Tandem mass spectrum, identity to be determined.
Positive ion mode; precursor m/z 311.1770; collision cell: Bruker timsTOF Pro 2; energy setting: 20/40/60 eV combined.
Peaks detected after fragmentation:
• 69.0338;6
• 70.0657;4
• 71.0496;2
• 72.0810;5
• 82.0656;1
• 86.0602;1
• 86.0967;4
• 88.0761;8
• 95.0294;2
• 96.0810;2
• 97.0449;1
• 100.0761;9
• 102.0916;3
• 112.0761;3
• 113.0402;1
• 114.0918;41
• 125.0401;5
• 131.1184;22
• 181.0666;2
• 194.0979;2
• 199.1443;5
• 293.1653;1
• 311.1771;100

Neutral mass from [M+H]+: 311.1770 - 1.0073 = 310.1697 Da.
How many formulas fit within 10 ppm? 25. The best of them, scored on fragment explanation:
C16H23FN2O3 +1.5 ppm, 95%
C10H24FN6O2P +4.8 ppm, 90%
C9H20F2N8O2 +6.4 ppm, 91%
C14H22F4N2O +9.3 ppm, 88%
Fragment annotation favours C16H23FN2O3, with a +1.5 ppm error and RDBE of 6.
Annotated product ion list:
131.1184 C6H15N2O+, loss of C10H9FO2
125.0401 C7H6FO+, loss of C9H18N2O2
114.0918 C6H12NO+, loss of C10H12FNO2
100.0761 C5H10NO+, loss of C11H14FNO2; methylene-morpholinium
88.0761 C4H10NO+, loss of C12H14FNO2
72.0810 C4H10N+, loss of C12H14FNO3
69.0338 C4H5O+, loss of C12H19FN2O2
Putative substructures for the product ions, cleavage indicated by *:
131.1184 *NCC1CN(C)CCO1
125.0401 *COc1cccc(F)c1
114.0918 *CC1CN(C)CCO1
100.0761 *C1CN(C)CCO1
Verdict: CN1CCOC(CNC(=O)CCCOc2cccc(F)c2)C1 (formula C16H23FN2O3).
